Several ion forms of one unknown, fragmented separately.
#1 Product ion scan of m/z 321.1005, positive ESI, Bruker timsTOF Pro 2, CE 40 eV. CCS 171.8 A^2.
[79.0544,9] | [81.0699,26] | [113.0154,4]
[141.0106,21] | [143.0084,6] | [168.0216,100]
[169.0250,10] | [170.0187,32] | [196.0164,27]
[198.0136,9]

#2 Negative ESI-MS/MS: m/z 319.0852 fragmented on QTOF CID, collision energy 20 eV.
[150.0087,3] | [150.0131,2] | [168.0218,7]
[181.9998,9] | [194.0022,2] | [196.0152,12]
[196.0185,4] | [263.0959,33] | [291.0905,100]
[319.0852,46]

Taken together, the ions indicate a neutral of 320.0932 from 321.1005 as [M+H]+; 320.0925 from 319.0852 as [M-H]-.
Q: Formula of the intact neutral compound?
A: C16H17ClN2O3
Q: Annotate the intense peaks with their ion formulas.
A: from the [M+H]+ precursor, 196.0164 C9H7ClNO2+; 168.0216 C8H7ClNO+; 141.0106 C7H6ClO+; 81.0699 C6H9+; 79.0544 C6H7+
Q: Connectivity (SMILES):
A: O=C(CN1C(=O)COc2ccc(Cl)cc21)NC1CC2CC2C1
